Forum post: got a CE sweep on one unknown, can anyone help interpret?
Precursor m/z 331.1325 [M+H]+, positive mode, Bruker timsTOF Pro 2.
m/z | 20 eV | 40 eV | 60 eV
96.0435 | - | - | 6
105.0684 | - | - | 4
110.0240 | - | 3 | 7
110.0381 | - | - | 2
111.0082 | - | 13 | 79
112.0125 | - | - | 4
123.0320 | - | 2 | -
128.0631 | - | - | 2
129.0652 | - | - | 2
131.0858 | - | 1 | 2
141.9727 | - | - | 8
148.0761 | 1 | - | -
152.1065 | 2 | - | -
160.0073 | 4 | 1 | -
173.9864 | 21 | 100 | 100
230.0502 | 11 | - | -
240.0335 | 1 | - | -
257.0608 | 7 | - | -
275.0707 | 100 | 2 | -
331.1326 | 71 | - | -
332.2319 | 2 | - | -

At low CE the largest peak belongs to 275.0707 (C10H15N2O5S+); by high CE, 173.9864 (C5H4NO4S+) is largest.
- Assigned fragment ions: 275.0707 C10H15N2O5S+, 230.0502 C9H12NO4S+, 173.9864 C5H4NO4S+
- What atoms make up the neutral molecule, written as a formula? C14H22N2O5S
- Predicted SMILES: CCC1(O)CN(C(=O)c2ccc(S(=O)(=O)NC(C)(C)C)o2)C1
